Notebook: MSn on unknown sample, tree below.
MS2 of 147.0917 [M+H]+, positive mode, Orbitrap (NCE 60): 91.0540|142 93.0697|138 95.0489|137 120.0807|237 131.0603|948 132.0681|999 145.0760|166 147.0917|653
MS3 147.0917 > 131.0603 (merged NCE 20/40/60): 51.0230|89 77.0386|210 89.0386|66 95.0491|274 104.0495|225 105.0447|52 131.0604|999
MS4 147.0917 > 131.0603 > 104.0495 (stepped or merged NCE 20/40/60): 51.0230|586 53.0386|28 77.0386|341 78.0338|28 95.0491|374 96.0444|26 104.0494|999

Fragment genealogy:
C9H11N2+ -(CH4)-> C8H7N2+ -(CHN)-> C7H6N+
Neutral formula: C9H10N2. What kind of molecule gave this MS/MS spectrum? Benzimidazoles. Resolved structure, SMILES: Cc1cc2nc[nH]c2cc1C. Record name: 5,6-Dimethylbenzimidazole.
